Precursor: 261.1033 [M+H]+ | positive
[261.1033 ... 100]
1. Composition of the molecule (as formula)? C14H13FN2O2
2. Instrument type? Orbitrap ID-X
3. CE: 20% (normalized)
